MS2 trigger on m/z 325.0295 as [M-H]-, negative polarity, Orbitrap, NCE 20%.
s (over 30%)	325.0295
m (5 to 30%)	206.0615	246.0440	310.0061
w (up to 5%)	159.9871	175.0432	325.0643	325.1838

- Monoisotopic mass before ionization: 326.0373
- Formula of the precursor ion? C13H10FN2O5S-
- Give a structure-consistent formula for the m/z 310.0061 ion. C12H7FN2O5S-
- what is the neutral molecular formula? C13H11FN2O5S
- Unsaturation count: 9
- What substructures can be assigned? carboxylic acid, methoxy, aniline nitrogen, sulfonamide, benzene ring, pyridine, aryl fluoride
- Identify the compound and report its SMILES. c1c(C(=O)O)ccc(OC)c1NS(=O)(=O)c1cncc(F)c1
